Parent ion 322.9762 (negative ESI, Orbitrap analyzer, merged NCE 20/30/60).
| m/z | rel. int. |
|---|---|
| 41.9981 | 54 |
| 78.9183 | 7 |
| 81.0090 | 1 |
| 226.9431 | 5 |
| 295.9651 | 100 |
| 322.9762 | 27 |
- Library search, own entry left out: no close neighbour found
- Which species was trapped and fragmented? [M-H]-
- Assigned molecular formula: C9H8BrF3N4O
- Determine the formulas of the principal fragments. 295.9651 C8H6BrF3N3O-; 226.9431 C5H3BrF3N2-; 78.9183 Br-; 41.9981 CNO-
- What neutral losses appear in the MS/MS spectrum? CHN (hydrogen cyanide) to 295.9651
- Identity: 2-[4-bromo-5-methyl-3-(trifluoromethyl)-1H-pyrazol-1-yl]-N-(cyanomethyl)acetamide
- Enter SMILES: Cc1c(Br)c(C(F)(F)F)nn1CC(=O)NCC#N
